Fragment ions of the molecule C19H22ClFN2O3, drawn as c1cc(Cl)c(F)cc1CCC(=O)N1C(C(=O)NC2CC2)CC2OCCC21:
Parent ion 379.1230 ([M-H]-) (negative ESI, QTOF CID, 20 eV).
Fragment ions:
143.006(2) (C7H5ClF-); 165.103(5) (C9H13N2O-); 183.002(11) (C9H5ClFO-); 195.114(53) (C10H15N2O2-); 201.012(7); 266.076(2) (C14H14ClFNO-); 296.087(18) (C15H16ClFNO2-); 349.113(6) (C18H19ClFN2O2-); 379.124(100) (C19H21ClFN2O3-)
CCS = 188.2
